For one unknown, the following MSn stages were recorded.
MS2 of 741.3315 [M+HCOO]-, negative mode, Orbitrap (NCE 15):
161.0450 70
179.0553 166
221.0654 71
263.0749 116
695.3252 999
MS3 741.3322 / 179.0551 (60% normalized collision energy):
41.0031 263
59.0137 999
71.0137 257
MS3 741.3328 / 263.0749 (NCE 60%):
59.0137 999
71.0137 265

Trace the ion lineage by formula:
C36H53O16-, minus C30H42O10 gives C6H11O6-
Which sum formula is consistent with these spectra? C35H52O14
What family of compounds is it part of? Steroidal glycosides
SMILES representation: O(C1OC(CO)C(O)C(O)C1O)C1C(O)C(CO)OC(OC2CCC3(C)C(=CCC4C3CCC3(C)C(=C5COC(=O)C5)CCC43O)C2)C1O
